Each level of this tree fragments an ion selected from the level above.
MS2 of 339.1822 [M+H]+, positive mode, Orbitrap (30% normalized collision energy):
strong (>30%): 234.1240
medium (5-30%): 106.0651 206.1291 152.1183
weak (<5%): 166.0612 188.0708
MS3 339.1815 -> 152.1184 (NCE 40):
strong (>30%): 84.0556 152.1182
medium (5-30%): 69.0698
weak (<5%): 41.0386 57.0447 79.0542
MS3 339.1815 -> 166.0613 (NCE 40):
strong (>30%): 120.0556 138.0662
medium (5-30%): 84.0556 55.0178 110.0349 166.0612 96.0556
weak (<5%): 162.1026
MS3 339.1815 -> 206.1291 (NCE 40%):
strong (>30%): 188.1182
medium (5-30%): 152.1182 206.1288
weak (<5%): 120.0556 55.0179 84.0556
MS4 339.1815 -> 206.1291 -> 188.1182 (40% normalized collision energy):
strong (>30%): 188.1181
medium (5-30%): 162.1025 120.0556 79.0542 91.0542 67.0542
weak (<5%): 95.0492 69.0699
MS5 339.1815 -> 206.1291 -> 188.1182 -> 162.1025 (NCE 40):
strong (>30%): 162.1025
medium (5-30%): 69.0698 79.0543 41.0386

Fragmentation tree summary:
C19H23N4O2+ -(C11H9NO2)-> C8H14N3+
C19H23N4O2+ -(C12H15N)-> C7H8N3O2+
C19H23N4O2+ -(C8H7NO)-> C11H16N3O+ -(H2O)-> C11H14N3+ -(C2H2)-> C9H12N3+
formula: C19H22N4O2
name: N-(5-cyclopentyl-1H-pyrazol-3-yl)-5-oxo-1-phenylpyrrolidine-3-carboxamide
smiles: O=C(Nc1cc(C2CCCC2)[nH]n1)C1CC(=O)N(c2ccccc2)C1
